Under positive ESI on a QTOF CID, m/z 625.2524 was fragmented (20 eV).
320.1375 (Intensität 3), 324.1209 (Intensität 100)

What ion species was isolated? [2M+Na]+
Proposed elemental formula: C17H19NO4
Fragment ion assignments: 324.1209 C17H19NNaO4+
